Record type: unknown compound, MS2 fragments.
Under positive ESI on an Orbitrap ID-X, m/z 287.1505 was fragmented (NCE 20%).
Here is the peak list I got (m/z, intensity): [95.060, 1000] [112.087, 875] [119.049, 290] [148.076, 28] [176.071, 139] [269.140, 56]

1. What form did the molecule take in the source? [M+H]+
2. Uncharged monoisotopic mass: 286.1430
3. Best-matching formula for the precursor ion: C15H19N4O2+
4. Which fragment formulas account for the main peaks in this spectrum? 119.049 C8H7O+; 112.087 C5H10N3+; 95.060 C5H7N2+
5. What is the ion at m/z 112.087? C5H10N3+
6. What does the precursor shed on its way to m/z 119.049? C7H12N4O
7. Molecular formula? C15H18N4O2
8. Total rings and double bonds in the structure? 9
9. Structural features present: amide; benzene ring; pyrazole
10. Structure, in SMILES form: c1cc(CNC(=O)CNC(=O)c2ccc(C)cc2)nn1C
